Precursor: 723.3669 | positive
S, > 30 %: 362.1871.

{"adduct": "[2M+H]+", "formula": "C22H23N3O2", "fragments": "362.1871 C22H24N3O2+", "instrument": "Bruker timsTOF Pro 2", "collision_energy": "40 eV", "ccs": "271.9"}
